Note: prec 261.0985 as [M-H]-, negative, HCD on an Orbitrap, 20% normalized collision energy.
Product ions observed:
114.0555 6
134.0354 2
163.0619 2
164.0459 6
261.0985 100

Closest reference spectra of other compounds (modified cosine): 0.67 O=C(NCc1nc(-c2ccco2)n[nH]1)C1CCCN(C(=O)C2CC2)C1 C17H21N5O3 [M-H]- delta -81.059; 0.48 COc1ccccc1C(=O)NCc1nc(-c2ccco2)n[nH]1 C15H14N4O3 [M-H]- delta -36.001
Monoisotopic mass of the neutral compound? 262.1066
Possible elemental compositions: C7H15ClN8O (+0.2 ppm), C12H22O2S2 (-1.3 ppm), C12H14N4O3 (-3.1 ppm), C12H17ClF2N2 (+3.6 ppm); 9 CHNOPSFCl formulas within 5 ppm
What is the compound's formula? C12H14N4O3
What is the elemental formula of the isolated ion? C12H13N4O3-
MS2 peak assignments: 164.0459 C7H6N3O2-, 114.0555 C5H8NO2-
Can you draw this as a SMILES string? N(Cc1nc(-c2ccco2)n[nH]1)C(=O)C1CCCO1
